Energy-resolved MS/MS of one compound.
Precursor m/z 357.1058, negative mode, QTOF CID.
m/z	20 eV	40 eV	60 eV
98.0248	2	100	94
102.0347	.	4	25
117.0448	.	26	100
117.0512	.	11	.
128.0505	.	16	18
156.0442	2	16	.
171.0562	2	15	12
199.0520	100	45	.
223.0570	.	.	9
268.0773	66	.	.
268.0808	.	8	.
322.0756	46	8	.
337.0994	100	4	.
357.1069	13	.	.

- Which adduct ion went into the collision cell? [M-H]-
- Formula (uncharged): C19H16F2N2O3
- Structure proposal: N(C(=O)c1ccc(N2C(=O)CCC2=O)cc1)C(C)c1ccc(F)cc1F
